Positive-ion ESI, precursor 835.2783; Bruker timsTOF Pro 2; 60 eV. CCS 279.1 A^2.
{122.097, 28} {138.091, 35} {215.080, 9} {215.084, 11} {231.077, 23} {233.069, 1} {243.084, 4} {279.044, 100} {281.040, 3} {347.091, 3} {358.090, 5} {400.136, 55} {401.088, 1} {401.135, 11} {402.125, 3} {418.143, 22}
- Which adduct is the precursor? [2M+H]+
- What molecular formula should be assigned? C20H23N3O5S
- Main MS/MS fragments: 279.044 C12H11N2O4S+, 138.091 C8H12NO+, 122.097 C8H12N+
- Compound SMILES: Cc1nc(C)c(C(=O)Nc2ccc(S(=O)(=O)N3CC4CC5CC4C3C5O)cc2)o1
- What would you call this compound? N-[4-({2-hydroxy-4-azatricyclo[4.2.1.0,3,7]nonan-4-yl}sulfonyl)phenyl]-2,4-dimethyl-1,3-oxazole-5-carboxamide
